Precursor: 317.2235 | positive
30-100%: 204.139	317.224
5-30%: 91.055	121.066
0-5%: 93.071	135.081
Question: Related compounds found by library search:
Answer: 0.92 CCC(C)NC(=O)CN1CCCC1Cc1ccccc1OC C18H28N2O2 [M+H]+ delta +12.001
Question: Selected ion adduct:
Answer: [M+H]+
Question: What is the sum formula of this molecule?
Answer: C19H28N2O2
Question: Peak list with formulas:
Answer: 204.139 C13H18NO+, 121.066 C8H9O+, 91.055 C7H7+
Question: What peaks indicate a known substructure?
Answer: 91.055 = benzyl/tropylium
Question: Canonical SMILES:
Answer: COc1ccccc1CC1CCCN1CC(=O)NC1CCCC1
Question: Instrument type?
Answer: Bruker timsTOF Pro 2
Question: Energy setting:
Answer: 20/40/60 eV combined
